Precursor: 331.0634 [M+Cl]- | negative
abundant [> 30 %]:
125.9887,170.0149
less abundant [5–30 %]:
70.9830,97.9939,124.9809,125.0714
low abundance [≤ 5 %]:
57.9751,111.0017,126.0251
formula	C12H16N4O3S
smiles	O=C(OCC)c1ncn2nc(NCC3CCCO3)sc12
instrument	Orbitrap ID-X
collision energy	60% (normalized)
